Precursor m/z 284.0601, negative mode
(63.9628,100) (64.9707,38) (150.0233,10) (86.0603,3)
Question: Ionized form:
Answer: [M-H]-
Question: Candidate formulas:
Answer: C12H15NO5S (+1.0 ppm), C10H9F6N3 (-9.4 ppm), C16H15NS2 (+9.8 ppm); 36 CHNOPSFCl formulas within 10 ppm
Question: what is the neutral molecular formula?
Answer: C12H15NO5S
Question: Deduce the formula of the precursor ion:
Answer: C12H14NO5S-
Question: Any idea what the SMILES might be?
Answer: Cc1ccc(C(=O)O)cc1S(=O)(=O)N1CCOCC1
Question: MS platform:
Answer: Bruker timsTOF Pro 2
Question: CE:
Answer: 60 eV
Question: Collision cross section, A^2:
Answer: 165.1
